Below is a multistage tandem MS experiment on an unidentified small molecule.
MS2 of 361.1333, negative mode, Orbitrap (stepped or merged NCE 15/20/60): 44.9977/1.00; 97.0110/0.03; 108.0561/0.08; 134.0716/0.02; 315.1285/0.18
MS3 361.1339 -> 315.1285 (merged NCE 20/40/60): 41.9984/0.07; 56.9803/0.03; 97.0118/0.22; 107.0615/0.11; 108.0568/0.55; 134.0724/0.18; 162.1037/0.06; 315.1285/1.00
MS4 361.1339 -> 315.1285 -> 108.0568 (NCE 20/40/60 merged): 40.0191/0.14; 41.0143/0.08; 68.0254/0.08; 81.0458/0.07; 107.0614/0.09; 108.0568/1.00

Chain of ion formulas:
C17H21N4O3S- -(CH2O2)-> C16H19N4OS- -(C11H13NOS)-> C5H6N3-
- What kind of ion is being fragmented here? [M+HCOO]-
- Formula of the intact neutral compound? C16H20N4OS
- What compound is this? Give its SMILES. Cc1csc(C(=O)N2CCC(Nc3cc(C)ncn3)CC2)c1
